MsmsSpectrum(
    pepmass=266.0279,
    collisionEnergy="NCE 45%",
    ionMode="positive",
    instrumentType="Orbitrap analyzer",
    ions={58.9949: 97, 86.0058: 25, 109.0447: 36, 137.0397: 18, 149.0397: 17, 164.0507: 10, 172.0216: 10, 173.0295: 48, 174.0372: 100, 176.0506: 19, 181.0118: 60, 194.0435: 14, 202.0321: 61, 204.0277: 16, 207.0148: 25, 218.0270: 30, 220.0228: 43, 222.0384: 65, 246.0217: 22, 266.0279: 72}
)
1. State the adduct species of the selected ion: [M+H]+
2. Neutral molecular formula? C12H8FNO3S
3. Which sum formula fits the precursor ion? C12H9FNO3S+
4. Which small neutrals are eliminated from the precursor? CO2 (carbon dioxide) to 222.0384, CH2O2 (formic acid (or H2O + CO)) to 220.0228
5. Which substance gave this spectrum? 2-[2-(3-fluoro-4-hydroxyphenyl)ethenyl]-1,3-thiazole-5-carboxylic acid
6. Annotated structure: C(=O)(O)c1cnc(C=Cc2ccc(O)c(F)c2)s1
